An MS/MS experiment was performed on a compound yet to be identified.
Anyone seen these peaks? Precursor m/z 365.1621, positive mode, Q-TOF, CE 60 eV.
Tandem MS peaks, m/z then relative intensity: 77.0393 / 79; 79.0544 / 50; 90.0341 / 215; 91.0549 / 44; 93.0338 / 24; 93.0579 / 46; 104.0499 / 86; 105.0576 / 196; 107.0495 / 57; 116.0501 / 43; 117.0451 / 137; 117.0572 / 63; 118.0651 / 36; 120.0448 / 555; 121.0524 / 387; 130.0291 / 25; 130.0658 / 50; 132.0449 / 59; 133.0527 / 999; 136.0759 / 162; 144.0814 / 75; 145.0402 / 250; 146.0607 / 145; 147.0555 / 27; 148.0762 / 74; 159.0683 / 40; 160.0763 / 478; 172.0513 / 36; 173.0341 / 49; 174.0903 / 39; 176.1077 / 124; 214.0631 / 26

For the [M+H]+ case the neutral comes to 365.1621 - 1.0073 = 364.1548 Da.
76 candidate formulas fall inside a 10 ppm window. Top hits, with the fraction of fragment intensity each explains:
C17H21FN4O4 +0.4 ppm, 100%
C18H25N2O4P -1.0 ppm, 100%
C20H20N4O3 +3.5 ppm, 100%
Candidate C20H20N4O3 preferred (+3.5 ppm, RDBE 13); candidates such as C17H21FN4O4 achieve the same coverage only with more heteroatom kinds.
Taking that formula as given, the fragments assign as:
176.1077 C11H14NO+, loss of C9H7N3O2
160.0763 C10H10NO+, loss of C10H11N3O2
146.0607 C9H8NO+, loss of C11H13N3O2
145.0402 C8H5N2O+, loss of C12H16N2O2
136.0759 C8H10NO+, loss of C12H11N3O2
120.0448 C7H6NO+, loss of C13H15N3O2
117.0451 C7H5N2+, loss of C13H16N2O3
105.0576 C7H7N+, loss of C13H14N3O3
90.0341 C6H4N+, loss of C14H17N3O3
We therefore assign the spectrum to COc1ccccc1N1CCC(NC(=O)c2n[nH]c(=O)c3ccccc23)C1, a compound of formula C20H20N4O3.
